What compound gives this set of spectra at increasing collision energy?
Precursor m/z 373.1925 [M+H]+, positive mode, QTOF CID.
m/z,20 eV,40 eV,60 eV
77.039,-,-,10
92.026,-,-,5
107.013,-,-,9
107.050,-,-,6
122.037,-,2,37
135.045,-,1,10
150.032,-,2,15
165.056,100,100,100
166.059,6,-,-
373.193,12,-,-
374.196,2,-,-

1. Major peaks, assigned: 165.056 C9H9O3+
2. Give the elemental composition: C21H25FN2O3
3. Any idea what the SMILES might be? COc1cc(OC)ccc1C(=O)N1CCC(NCc2cccc(F)c2)CC1
